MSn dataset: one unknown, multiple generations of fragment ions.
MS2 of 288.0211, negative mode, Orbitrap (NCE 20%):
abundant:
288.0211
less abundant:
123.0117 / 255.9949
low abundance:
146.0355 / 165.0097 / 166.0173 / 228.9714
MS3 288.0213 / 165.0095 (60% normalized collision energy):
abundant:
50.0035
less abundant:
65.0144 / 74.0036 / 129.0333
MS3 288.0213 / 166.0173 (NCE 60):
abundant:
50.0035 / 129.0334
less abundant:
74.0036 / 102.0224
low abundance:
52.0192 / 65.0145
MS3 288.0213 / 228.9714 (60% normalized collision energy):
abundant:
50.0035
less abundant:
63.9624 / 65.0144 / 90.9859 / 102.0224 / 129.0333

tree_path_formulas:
C10H11ClN3O3S-, minus C3H6O3S gives C7H5ClN3-
adduct: [M-H]-
formula: C10H12ClN3O3S
smiles: COCCS(=O)(=O)Nc1ccc2[nH]ncc2c1Cl
